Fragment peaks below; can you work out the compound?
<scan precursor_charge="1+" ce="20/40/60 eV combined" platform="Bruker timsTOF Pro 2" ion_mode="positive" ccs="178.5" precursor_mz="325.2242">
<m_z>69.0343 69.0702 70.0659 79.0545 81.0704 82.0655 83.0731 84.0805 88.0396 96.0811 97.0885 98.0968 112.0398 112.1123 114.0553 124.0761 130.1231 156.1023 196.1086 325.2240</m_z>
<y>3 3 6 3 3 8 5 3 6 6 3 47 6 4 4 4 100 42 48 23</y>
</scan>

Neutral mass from [M+H]+: 325.2242 - 1.0073 = 324.2169 Da.
Mass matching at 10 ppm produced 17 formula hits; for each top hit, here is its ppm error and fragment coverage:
C9H28N10OS +0.3 ppm, 98%
C16H28N4O3 +2.4 ppm, 100%
C10H29N8O2P +5.6 ppm, 80%
C14H27F3N4O +10.0 ppm, 96%
Coverage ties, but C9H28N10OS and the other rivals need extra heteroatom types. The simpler C16H28N4O3 is right (+2.4 ppm; RDBE 5).
Peak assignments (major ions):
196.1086 C9H14N3O2+, loss of C7H15NO
156.1023 C8H14NO2+, loss of C8H15N3O
130.1231 C7H16NO+, loss of C9H13N3O2
98.0968 C6H12N+, loss of C10H17N3O3
82.0655 C5H8N+, loss of C11H21N3O3
Interpreted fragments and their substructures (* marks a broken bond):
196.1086 *C(=O)NCCCc1nc(C(C)C)no1
156.1023 *C(=O)N1CCC(C)C(OC)C1
130.1231 *N1CCC(C)C(OC)C1
98.0968 *C1CN(*)CCC1C
Note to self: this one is COC1CN(C(=O)NCCCc2nc(C(C)C)no2)CCC1C, C16H28N4O3.
